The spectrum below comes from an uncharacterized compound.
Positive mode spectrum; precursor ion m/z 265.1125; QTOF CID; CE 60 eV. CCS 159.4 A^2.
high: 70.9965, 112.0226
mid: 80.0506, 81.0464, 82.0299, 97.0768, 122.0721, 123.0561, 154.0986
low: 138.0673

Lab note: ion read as [M+H]+, so M = 265.1125 - 1.0073 = 264.1052 Da.
Mass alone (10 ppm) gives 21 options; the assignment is C12H16N4OS, error +2.8 ppm, RDBE 7.
Fragment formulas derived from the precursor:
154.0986 C7H12N3O+, loss of C5H5NS
123.0561 C6H7N2O+, loss of C6H10N2S
122.0721 C6H8N3+, loss of C6H9NOS
112.0226 C5H6NS+, loss of C7H11N3O
97.0768 C5H9N2+, loss of C7H8N2OS
Conclusion: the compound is COc1nc(C)cc(N(C)Cc2cnc(C)s2)n1, formula C12H16N4OS.
